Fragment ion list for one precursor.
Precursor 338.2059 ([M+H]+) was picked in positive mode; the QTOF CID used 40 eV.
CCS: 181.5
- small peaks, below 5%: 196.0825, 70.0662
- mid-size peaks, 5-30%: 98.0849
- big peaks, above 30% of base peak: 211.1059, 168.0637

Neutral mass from [M+H]+: 338.2059 - 1.0073 = 337.1986 Da.
Taking C15H26F3N3O2 from the 27 candidates at 10 ppm (+2.7 ppm error, RDBE 3).
Product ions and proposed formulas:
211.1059 C8H14F3N2O+, loss of C7H13NO
168.0637 C6H9F3NO+, loss of C9H18N2O
98.0849 C5H10N2+, loss of C10H17F3NO2
70.0662 C4H8N+, loss of C11H19F3N2O2
Likely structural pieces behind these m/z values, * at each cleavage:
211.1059 *CN1CCN(CC(O)C(F)(F)F)CC1
We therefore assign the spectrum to CC1CCCCN1C(=O)CN1CCN(CC(O)C(F)(F)F)CC1, a compound of formula C15H26F3N3O2.
